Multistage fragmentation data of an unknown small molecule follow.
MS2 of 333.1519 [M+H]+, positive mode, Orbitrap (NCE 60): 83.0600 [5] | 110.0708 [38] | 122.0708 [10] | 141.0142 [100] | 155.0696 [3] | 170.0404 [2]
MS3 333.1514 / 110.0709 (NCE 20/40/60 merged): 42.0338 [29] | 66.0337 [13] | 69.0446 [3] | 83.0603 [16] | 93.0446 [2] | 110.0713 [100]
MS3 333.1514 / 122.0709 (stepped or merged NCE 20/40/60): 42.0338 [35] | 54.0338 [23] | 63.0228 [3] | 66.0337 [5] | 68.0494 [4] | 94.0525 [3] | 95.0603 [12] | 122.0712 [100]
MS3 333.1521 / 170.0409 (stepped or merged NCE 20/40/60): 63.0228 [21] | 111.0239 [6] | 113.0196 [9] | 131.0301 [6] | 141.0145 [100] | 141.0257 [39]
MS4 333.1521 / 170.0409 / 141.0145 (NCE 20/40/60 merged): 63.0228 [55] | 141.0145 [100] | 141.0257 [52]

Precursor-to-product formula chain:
C17H19F2N4O+, minus C12H11F2NO gives C5H8N3+
C17H19F2N4O+, minus C11H11F2NO gives C6H8N3+
C17H19F2N4O+, minus C9H13N3 gives C8H6F2NO+, minus CH3N gives C7H3F2O+
formula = C17H18F2N4O
smiles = Cc1cc(NC2CCN(C(=O)c3c(F)cccc3F)CC2)ncn1
